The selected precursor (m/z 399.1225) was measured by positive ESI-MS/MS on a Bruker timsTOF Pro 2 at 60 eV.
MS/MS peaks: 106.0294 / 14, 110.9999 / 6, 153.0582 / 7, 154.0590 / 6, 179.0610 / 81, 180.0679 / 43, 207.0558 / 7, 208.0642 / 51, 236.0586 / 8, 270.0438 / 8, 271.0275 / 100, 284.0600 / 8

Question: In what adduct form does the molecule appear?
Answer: [M+H]+
Question: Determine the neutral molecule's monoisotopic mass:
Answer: 398.1146
Question: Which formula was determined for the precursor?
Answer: C20H20ClN4O3+
Question: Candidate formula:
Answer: C20H19ClN4O3
Question: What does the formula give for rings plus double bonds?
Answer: 13
Question: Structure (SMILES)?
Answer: CN1CCCN(C(=O)c2cc(-c3ccco3)n(-c3cccc(Cl)c3)n2)CC1=O
